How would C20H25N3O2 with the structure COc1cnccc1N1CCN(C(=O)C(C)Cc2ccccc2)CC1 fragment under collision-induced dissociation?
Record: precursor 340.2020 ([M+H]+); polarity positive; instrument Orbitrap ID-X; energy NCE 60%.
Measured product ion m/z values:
(70.065;25)(C4H8N+) (70.078;12) (82.065;49)(C5H8N+) (91.054;100)(C7H7+) (95.037;27)(C5H5NO+) (97.089;25)(C6H11N+) (117.070;12)(C9H9+) (121.040;24)(C6H5N2O+) (123.055;34)(C6H7N2O+) (123.068;13)(C7H9NO+) (124.076;16)(C7H10NO+) (125.084;21)(C7H11NO+) (137.071;72)(C7H9N2O+) (151.087;53)(C8H11N2O+) (194.129;16)(C10H16N3O+) (216.139;38)(C14H18NO+)
